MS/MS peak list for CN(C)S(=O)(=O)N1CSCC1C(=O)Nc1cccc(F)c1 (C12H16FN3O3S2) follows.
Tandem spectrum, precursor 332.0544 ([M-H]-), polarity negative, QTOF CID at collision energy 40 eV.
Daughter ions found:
ABUNDANT (>30%)	84.975 / 110.041 / 196.023
LESS ABUNDANT (5-30%)	108.012
LOW ABUNDANCE (<5%)	63.962 / 64.969 / 149.039
